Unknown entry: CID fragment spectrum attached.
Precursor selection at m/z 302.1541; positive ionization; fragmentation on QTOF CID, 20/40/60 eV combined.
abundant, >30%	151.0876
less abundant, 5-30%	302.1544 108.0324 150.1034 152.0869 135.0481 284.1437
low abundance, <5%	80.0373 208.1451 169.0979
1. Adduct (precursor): [M+H]+
2. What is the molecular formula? C13H23N3O3S
3. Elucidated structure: CCS(=O)(=O)CC(C)NC(=O)c1cc(CC(C)C)n[nH]1
